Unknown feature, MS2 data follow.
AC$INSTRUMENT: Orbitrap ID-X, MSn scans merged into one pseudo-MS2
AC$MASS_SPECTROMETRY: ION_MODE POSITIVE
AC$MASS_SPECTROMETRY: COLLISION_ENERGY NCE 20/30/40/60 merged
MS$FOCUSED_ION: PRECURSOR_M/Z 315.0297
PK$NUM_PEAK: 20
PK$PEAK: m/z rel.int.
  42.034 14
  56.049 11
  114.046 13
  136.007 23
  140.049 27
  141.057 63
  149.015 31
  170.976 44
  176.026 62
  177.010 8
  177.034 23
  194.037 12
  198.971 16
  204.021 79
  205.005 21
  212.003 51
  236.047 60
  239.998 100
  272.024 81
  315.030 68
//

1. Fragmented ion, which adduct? [M+H]+
2. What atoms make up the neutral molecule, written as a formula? C13H12Cl2N2O3
3. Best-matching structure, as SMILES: COC(=O)C1=C(C)NC(=O)NC1c1c(Cl)cccc1Cl
